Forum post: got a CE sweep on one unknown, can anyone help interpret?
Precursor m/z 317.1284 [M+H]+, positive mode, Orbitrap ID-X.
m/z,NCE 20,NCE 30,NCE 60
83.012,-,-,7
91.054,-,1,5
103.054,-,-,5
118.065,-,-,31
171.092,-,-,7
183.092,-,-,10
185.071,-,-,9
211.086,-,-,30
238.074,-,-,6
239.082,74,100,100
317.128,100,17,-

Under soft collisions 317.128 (C20H17N2O2+) leads; under hard collisions 239.082 (C14H11N2O2+) leads.
{"fragments": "239.082 C14H11N2O2+, 211.086 C13H11N2O+, 183.092 C12H11N2+", "formula": "C20H16N2O2", "smiles": "Cc1c(C#N)c(O)c(Cc2ccccc2)c(=O)n1-c1ccccc1"}
